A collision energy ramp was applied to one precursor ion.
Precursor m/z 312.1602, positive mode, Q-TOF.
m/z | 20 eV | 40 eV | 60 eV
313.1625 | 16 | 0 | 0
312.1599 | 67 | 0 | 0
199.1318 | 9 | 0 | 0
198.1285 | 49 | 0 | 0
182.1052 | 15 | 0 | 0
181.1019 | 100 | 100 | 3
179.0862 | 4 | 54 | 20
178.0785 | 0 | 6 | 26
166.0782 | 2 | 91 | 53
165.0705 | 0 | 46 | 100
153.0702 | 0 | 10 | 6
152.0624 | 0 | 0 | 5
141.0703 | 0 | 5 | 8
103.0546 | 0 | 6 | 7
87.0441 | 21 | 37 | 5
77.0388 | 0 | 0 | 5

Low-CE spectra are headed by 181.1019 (C14H13+); high-CE spectra are headed by 165.0705 (C13H9+).
Ionization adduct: [M+H]+. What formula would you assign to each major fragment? 198.1285 C14H16N+; 181.1019 C14H13+; 179.0862 C14H11+; 178.0785 C14H10+; 166.0782 C13H10+; 165.0705 C13H9+; 153.0702 C12H9+; 87.0441 C4H7O2+. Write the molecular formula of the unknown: C19H21NO3. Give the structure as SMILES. O=C(NCCc1cccc(-c2ccccc2)c1)C1COCCO1. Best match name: N-(2-{[1,1'-biphenyl]-3-yl}ethyl)-1,4-dioxane-2-carboxamide.
